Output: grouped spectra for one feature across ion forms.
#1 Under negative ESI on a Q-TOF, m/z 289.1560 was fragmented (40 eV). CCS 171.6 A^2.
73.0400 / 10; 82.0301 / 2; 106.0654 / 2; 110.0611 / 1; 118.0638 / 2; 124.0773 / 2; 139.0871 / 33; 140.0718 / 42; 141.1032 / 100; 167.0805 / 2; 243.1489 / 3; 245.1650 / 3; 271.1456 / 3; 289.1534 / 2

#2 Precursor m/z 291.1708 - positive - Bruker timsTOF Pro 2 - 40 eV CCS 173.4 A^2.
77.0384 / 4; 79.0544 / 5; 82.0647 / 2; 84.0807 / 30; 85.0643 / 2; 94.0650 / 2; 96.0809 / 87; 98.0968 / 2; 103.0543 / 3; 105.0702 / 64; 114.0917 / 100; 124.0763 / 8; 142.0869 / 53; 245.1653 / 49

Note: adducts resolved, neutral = 290.1633 from 289.1560 as [M-H]-, 290.1635 from 291.1708 as [M+H]+.
{"formula": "C16H22N2O3", "fragments": "from the [M-H]- precursor, 243.1489 C15H19N2O-, 141.1032 C7H13N2O-, 140.0718 C7H10NO2-, 139.0871 C7H11N2O-, 73.0400 C2H5N2O-", "smiles": "Cc1ccccc1CNC(=O)CN1CCCC1(C)C(=O)O"}
